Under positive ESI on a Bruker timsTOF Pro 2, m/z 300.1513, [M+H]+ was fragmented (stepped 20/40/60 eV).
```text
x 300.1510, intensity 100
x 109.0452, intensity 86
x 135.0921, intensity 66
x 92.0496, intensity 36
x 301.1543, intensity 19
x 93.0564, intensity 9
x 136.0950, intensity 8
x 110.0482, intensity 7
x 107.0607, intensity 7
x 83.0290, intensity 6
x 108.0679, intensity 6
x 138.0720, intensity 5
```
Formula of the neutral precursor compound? C17H18FN3O. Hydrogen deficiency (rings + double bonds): 10. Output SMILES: O=C1C(NCc2ccccn2)CCN1Cc1ccc(F)cc1.
